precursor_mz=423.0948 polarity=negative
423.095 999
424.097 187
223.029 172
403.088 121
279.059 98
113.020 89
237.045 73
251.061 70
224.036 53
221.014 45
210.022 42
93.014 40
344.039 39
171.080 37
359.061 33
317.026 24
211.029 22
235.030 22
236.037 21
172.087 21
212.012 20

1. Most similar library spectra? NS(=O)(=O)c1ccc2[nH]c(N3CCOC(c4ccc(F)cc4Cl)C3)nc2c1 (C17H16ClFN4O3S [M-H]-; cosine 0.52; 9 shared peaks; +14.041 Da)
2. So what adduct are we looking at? [M-H]-
3. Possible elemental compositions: C18H18F2N4O4S (+0.9 ppm), C16H24Cl2FN4O2P (+5.4 ppm), C12H19Cl2FN10O2 (-7.7 ppm), C19H17ClN8S (+8.3 ppm), C21H12F4N6 (-9.2 ppm); 268 CHNOPSFCl formulas within 10 ppm
4. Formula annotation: C18H18F2N4O4S
5. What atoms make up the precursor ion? C18H17F2N4O4S-
6. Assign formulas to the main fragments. 403.088 C18H16FN4O4S-, 251.061 C10H11N4O2S-, 237.045 C9H9N4O2S-, 223.029 C8H7N4O2S-, 113.020 C6H3F2-
7. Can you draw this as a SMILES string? c1cc(S(N)(=O)=O)cc2nc(N3CCOC(c4c(F)cc(F)cc4OC)C3)[nH]c12
8. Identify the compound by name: 2-[2-(2,4-difluoro-6-methoxyphenyl)morpholin-4-yl]-1H-1,3-benzodiazole-5-sulfonamide
9. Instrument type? Bruker timsTOF Pro 2
10. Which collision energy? 20/40/60 eV combined
11. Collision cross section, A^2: 211.7
